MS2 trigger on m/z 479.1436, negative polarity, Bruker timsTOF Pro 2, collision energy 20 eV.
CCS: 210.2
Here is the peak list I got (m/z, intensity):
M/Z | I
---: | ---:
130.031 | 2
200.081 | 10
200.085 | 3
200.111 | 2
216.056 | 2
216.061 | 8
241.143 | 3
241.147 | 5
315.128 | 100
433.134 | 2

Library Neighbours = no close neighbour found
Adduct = [M+HCOO]-
Neutral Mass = 434.1446
Formula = C20H26N4O3S2
Fragments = 315.128 C16H19N4OS-; 216.061 C11H10N3S-
Smiles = CCCN(C(=O)CSc1nc(C2CC2)n(-c2ccccc2)n1)C1CCS(=O)(=O)C1
